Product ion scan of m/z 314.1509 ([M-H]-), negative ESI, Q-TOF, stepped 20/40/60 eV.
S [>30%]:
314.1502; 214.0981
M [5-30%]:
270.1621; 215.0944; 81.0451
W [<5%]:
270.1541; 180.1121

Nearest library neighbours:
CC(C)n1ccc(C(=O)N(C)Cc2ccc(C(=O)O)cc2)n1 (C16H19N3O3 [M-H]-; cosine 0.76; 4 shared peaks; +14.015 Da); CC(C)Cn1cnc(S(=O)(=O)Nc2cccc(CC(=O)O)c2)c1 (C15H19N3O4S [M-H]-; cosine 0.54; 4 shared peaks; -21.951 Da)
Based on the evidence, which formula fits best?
C17H21N3O3
Assign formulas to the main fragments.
270.1621 C16H20N3O-; 214.0981 C12H12N3O-; 81.0451 C4H5N2-
Loss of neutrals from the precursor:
CO2 (carbon dioxide) to 270.1621
Ring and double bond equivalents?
9
Proposed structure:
Cc1nn(C(C)(C)C)cc1C(=O)NCc1ccc(C(=O)O)cc1
